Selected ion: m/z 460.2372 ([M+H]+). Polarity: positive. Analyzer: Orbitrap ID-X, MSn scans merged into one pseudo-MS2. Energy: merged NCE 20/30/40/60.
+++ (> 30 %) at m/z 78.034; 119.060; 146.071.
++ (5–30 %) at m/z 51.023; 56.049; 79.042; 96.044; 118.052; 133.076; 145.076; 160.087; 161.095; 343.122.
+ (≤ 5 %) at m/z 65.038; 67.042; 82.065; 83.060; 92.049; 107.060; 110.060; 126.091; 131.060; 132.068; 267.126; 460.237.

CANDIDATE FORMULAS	C20H37ClF3N3OS (+0.3 ppm), C23H33N5O3S (-1.1 ppm), C16H27F6N9 (+1.2 ppm), C18H33F4N5O2S (+1.8 ppm), C18H36F3N5OS2 (-3.1 ppm); 65 CHNOPSFCl formulas within 5 ppm
FORMULA	C23H33N5O3S
FRAGMENTS	161.095 C9H11N3+, 146.071 C8H8N3+, 145.076 C9H9N2+, 119.060 C7H7N2+, 78.034 C5H4N+
SMILES	Cc1c(C(=O)N2CCC(C)CC2)c(S(=O)(=O)N2CCN(c3ccccn3)CC2)c(C)n1C
NAME	1-(PYRIDIN-2-YL)-4-{[1,2,5-TRIMETHYL-4-(4-METHYLPIPERIDINE-1-CARBONYL)-1H-PYRROL-3-YL]SULFONYL}PIPERAZINE
